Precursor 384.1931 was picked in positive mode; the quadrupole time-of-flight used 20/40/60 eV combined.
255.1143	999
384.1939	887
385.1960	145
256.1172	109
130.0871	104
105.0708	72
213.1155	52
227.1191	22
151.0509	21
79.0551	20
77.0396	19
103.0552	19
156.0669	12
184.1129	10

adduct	[M+H]+
formula	C21H25N3O4
smiles	Cc1cccc(Oc2cc(CNC(=O)N3CC4COCC(C3)O4)ccn2)c1C
